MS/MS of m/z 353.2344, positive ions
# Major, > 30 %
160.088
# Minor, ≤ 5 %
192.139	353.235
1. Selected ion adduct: [M+H]+
2. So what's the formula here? C21H28N4O
3. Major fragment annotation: 160.088 C9H10N3+
4. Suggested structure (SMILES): c1(C)nn(C)c2ncc(CN(Cc3ccccc3)CC(C)(O)CC)cc12
5. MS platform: Bruker timsTOF Pro 2
6. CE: 20 eV
7. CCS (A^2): 187.8
